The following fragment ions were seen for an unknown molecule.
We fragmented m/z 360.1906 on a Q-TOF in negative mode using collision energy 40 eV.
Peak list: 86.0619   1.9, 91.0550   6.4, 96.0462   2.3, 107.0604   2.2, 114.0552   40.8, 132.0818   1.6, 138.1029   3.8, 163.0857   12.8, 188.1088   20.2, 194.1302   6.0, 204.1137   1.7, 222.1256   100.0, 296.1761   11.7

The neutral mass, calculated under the [M+HCOO]- assumption, is 360.1906 - 44.9982 = 315.1924 Da.
Taking C18H25N3O2 from the 16 candidates at 10 ppm (-7.2 ppm error, RDBE 8).
Working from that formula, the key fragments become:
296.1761 C18H22N3O-, loss of CH4O3
222.1256 C11H16N3O2-, loss of C8H10O2
194.1302 C10H16N3O-, loss of C9H10O3
188.1088 C12H14NO-, loss of C7H12N2O3
163.0857 C9H11N2O-, loss of C10H15NO3
114.0552 C5H8NO2-, loss of C14H18N2O2
91.0550 C7H7-, loss of C12H19N3O4
Substructure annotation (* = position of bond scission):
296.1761 *C(CNC(=O)C(C)Cc1c(C)n[nH]c1C)Cc1ccccc1
222.1256 *C(O)CNC(=O)C(C)Cc1c(C)n[nH]c1C
194.1302 *CNC(=O)C(C)Cc1c(C)n[nH]c1C
188.1088 *C(CNC(=O)C(*)C)Cc1ccccc1
Taken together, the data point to Cc1n[nH]c(C)c1CC(C)C(=O)NCC(O)Cc1ccccc1 (C18H25N3O2).
